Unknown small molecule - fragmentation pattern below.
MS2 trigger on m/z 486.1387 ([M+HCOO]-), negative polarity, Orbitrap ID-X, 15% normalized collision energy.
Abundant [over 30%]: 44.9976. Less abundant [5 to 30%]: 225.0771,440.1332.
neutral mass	441.1413
precursor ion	C23H19F3N5O4-
fragments	440.1332 C22H17F3N5O2-; 225.0771 C12H9N4O-
neutral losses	CH2O2 (formic acid from the adduct) to 440.1332
formula	C22H18F3N5O2
rdbe	15
groups	amide; benzene ring; pyrazole; pyrimidine; trifluoromethyl
smiles	O=C(NCCn1ncc2c(=O)n(Cc3ccccc3)cnc21)c1ccccc1C(F)(F)F
